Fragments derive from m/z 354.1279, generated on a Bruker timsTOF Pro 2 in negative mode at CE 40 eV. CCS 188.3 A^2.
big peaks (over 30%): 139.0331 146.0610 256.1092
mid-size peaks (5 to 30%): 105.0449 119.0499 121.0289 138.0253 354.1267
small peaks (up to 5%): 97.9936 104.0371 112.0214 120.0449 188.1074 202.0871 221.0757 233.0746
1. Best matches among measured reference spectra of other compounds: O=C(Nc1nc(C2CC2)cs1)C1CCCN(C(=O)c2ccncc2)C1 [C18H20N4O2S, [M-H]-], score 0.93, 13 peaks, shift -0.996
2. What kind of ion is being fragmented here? [M-H]-
3. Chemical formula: C19H21N3O2S
4. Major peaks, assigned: 146.0610 C9H8NO-; 139.0331 C6H7N2S-; 121.0289 C7H5O2-; 119.0499 C8H7O-; 105.0449 C6H5N2-
5. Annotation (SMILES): O=C(Nc1nc(C2CC2)cs1)C1CCCN(C(=O)c2ccccc2)C1
